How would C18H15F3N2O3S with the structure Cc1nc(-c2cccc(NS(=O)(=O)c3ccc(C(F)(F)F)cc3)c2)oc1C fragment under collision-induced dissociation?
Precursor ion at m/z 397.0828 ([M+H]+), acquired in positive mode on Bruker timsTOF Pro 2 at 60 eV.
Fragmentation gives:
HIGH (30-100%)	161.084
MID (5-30%)	118.064,145.077,187.087 [C11H11N2O+],188.095
LOW (0-5%)	77.039 [C6H5+],92.050,93.034,119.063,120.045,132.082,160.076
CCS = 193.9
